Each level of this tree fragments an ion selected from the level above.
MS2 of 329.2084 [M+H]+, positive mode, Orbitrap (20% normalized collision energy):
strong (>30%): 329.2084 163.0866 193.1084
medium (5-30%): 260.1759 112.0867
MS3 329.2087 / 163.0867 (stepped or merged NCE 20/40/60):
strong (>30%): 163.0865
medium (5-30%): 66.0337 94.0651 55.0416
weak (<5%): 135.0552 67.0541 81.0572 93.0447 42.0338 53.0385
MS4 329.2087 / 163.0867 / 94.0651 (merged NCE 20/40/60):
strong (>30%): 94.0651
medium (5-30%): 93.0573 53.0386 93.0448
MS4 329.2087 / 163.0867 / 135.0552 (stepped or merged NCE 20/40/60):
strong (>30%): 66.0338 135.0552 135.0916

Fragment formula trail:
C17H25N6O+, minus C8H14N4 gives C9H11N2O+, minus C3H3NO gives C6H8N+
C17H25N6O+, minus C8H14N4 gives C9H11N2O+, minus C2H4 gives C7H7N2O+
- Molecular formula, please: C17H24N6O
- Compound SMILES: Cn1nc2c(c1C(=O)N1CCCC(Cn3ccnn3)C1)CCCC2
